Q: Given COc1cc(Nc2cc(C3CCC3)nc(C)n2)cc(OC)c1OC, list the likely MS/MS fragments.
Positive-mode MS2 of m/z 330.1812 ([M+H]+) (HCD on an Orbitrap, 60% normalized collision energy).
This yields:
Major: 241.1208 272.1030 286.1189 302.1502
Moderate: 212.1182 213.1260 240.1130 268.1081
